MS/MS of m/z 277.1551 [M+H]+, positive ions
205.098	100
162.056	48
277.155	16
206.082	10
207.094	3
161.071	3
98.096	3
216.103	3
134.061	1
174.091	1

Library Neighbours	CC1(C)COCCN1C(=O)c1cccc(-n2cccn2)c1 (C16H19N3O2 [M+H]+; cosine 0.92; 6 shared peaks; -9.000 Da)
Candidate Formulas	C15H20N2O3 (+1.6 ppm), C12H21FN2O4 (-2.6 ppm), C8H17FN8O2 (+7.1 ppm), C13H17FN6 (-7.4 ppm), C15H23ClF2 (+7.9 ppm); 13 CHNOPSFCl formulas within 10 ppm
Formula	C15H20N2O3
Fragments	206.082 C11H12NO3+, 205.098 C11H13N2O2+, 162.056 C9H8NO2+, 161.071 C9H9N2O+, 98.096 C6H12N+
Name	N-[3-(3,3-dimethylmorpholine-4-carbonyl)phenyl]acetamide
Smiles	CC(=O)Nc1cccc(C(=O)N2CCOCC2(C)C)c1
Instrument	Bruker timsTOF Pro 2
Collision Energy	20 eV
Ccs	164.8
